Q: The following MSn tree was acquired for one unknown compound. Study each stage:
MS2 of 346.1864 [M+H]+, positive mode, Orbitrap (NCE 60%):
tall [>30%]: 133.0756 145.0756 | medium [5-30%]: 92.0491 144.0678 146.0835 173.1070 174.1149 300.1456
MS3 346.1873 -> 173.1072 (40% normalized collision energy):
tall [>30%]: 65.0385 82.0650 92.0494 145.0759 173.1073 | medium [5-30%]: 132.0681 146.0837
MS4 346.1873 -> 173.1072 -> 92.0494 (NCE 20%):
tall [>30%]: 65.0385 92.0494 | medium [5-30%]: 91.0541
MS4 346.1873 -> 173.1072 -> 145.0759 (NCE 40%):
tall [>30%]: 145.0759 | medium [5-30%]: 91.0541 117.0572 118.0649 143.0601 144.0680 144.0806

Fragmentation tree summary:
C17H24N5O3+ -(C6H11N3O3)-> C11H13N2+ -(C5H7N)-> C6H6N+
C17H24N5O3+ -(C6H11N3O3)-> C11H13N2+ -(C2H4)-> C9H9N2+
FORMULA	C17H23N5O3
SMILES	COc1cc(OC)nc(NCc2ccnc(N3CCCC(O)C3)c2)n1
